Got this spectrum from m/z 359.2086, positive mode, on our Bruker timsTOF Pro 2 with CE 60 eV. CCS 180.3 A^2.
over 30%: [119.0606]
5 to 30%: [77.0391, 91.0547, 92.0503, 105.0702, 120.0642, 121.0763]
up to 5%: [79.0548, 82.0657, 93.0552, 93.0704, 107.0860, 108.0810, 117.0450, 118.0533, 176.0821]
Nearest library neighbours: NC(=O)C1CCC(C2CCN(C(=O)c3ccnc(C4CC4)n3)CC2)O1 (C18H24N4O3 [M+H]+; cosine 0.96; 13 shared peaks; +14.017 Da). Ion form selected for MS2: [M+H]+. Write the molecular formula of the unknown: C19H26N4O3. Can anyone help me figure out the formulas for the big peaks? 121.0763 C7H9N2+, 119.0606 C7H7N2+, 92.0503 C6H6N+. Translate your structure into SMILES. NC(=O)C1CCOC1CC1CCN(C(=O)c2ccnc(C3CC3)n2)CC1.
